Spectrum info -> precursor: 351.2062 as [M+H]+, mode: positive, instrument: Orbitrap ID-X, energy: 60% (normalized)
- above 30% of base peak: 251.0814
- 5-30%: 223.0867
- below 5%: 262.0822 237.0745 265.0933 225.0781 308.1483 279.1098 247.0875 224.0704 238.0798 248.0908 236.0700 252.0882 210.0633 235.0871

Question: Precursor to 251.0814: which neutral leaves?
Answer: C7H16
Question: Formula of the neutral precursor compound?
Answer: C22H26N2O2
Question: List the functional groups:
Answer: ketone, aniline nitrogen, benzene ring
Question: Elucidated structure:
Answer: CCCCNc1ccc(NCCCC)c2c1C(=O)c1ccccc1C2=O
Question: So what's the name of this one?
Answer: Solvent blue 35
